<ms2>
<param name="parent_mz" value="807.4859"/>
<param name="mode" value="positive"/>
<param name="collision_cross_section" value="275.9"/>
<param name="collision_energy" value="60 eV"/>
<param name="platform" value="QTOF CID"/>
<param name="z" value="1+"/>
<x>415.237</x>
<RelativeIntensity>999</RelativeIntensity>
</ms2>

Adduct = [2M+Na]+
Formula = C22H33FN2O3
Fragments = 415.237 C22H33FN2NaO3+
Rdbe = 7
